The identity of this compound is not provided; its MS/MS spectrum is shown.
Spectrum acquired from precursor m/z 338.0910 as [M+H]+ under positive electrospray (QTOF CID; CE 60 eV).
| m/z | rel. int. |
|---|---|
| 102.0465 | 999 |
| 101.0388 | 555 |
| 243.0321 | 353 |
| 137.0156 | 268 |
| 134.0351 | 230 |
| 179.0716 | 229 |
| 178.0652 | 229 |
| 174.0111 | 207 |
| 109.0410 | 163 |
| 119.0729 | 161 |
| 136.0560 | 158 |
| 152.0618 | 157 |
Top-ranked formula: C15H16ClN3O4
Title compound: 3-{[2-(3-chlorophenyl)-2-methoxyethyl]carbamoyl}-5-methyl-1H-pyrazole-4-carboxylic acid
Report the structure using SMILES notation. COC(CNC(=O)c1n[nH]c(C)c1C(=O)O)c1cccc(Cl)c1
